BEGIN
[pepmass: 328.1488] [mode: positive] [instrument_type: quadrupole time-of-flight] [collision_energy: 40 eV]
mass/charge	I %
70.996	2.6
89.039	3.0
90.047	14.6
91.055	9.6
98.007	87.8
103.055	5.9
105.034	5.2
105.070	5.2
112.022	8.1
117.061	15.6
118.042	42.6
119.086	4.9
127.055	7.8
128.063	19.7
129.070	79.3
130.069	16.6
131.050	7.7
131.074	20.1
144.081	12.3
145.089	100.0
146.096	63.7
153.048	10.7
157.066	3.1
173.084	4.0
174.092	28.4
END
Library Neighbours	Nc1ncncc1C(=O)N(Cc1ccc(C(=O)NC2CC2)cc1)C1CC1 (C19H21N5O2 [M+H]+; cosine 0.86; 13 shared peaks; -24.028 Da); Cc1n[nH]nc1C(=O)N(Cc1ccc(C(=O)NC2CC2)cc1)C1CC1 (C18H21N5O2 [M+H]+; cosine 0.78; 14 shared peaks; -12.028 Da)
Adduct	[M+H]+
Neutral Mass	327.1405
Formula	C18H21N3OS
Precursor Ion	C18H22N3OS+
Rdbe	10
Smiles	C(c1ccc(C(=O)NC2CC2)cc1)N(Cc1cncs1)C1CC1
